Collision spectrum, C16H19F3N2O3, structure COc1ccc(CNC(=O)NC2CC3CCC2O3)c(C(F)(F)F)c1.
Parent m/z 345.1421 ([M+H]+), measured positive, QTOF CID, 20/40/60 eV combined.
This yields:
dominant, > 30 %: 189.0531
intermediate, 5–30 %: 166.0670	325.1373	345.1433
minor, ≤ 5 %: 109.0450	139.0559	141.0515	146.0610	159.0423	186.0733
